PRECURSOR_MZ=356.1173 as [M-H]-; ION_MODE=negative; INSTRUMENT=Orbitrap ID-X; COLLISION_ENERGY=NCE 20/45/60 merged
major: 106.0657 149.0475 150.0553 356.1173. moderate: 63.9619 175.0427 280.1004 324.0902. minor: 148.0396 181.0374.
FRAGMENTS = 324.0902 C15H18NO5S-, 280.1004 C14H18NO3S-, 175.0427 C7H11O3S-, 150.0553 C8H8NO2-, 149.0475 C8H7NO2-, 148.0396 C8H6NO2-, 106.0657 C7H8N-, 63.9619 O2S-
FORMULA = C16H23NO6S
SMILES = COC(CS(=O)(=O)Nc1ccc(C(=O)O)cc1C)C1CCOCC1
